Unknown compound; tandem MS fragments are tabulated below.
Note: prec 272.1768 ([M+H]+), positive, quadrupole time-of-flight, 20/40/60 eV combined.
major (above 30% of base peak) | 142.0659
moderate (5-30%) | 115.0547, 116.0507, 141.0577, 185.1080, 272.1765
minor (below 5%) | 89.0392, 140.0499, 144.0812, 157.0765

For [M+H]+ the neutral molecule weighs 272.1768 - 1.0073 = 271.1695.
Candidates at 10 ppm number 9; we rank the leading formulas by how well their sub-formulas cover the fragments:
C16H21N3O +3.9 ppm, 96%
C9H18FN9 +9.6 ppm, 88%
C13H22FN3O2 -0.3 ppm, 4%
Record: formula C16H21N3O; mass accuracy +3.9 ppm; RDBE 8; chosen by fragment support.
Identify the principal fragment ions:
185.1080 C12H13N2+, loss of C4H9NO
144.0812 C10H10N+, loss of C6H12N2O
142.0659 C10H8N+, loss of C6H14N2O
141.0577 C10H7N+, loss of C6H15N2O
Give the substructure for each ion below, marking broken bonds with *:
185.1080 *CN(C)Cc1ccc2ncccc2c1
144.0812 *Cc1ccc2ncccc2c1
142.0659 *Cc1ccc2ncccc2c1
141.0577 *Cc1ccc2ncccc2c1
Verdict: CC(C)NC(=O)CN(C)Cc1ccc2ncccc2c1 (formula C16H21N3O).
